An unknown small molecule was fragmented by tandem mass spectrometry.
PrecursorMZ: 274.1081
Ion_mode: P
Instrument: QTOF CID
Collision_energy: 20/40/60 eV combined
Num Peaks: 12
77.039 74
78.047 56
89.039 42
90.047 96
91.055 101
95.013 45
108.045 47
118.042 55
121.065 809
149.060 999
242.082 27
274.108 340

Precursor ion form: [M+H]+
Formula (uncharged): C15H15NO4
Translate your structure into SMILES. COC(=O)c1ccc(CN(C)C(=O)c2ccco2)cc1
